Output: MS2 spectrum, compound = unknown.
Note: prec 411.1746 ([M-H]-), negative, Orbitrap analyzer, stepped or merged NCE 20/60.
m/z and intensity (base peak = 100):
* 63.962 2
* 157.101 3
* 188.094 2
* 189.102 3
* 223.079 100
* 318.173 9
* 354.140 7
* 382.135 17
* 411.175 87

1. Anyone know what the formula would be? C23H28N2O3S
2. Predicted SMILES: CCN1C(=O)CCc2cc(NS(=O)(=O)c3ccc(C4CCCCC4)cc3)ccc21
3. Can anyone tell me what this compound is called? 4-CYCLOHEXYL-N-(1-ETHYL-2-OXO-1,2,3,4-TETRAHYDROQUINOLIN-6-YL)BENZENE-1-SULFONAMIDE
